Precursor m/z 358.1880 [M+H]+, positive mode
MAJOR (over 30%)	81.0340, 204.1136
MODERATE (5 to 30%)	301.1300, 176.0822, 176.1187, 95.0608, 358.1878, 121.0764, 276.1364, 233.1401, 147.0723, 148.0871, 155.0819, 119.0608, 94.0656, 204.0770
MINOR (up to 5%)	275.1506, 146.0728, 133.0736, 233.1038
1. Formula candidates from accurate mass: C18H23N5O3 (+1.8 ppm), C15H27ClF3N3O (+3.5 ppm), C13H24ClN9O (+4.2 ppm), C10H28ClN9OS (-5.3 ppm); 46 CHNOPSFCl formulas within 10 ppm
2. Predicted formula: C18H23N5O3
3. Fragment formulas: 301.1300 C15H17N4O3+; 276.1364 C14H18N3O3+; 204.1136 C11H14N3O+; 176.1187 C10H14N3+; 176.0822 C9H10N3O+; 121.0764 C7H9N2+; 95.0608 C5H7N2+; 81.0340 C5H5O+
4. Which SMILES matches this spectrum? Cn1nccc1C1C(NCC(=O)NCc2ccco2)CC(=O)N1C1CC1
5. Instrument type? Bruker timsTOF Pro 2
6. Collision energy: 20/40/60 eV combined
7. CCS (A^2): 183.6
